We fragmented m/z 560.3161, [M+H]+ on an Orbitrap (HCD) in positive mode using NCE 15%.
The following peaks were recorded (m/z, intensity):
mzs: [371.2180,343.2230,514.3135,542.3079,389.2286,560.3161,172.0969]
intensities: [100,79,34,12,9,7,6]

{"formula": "C26H45N3O10", "smiles": "CC(O)C(=O)NC(C(=O)OC(C(=O)NC(C(=O)OC(C)C(=O)NC(C(=O)O)C(C)C)C(C)C)C(C)C)C(C)C"}
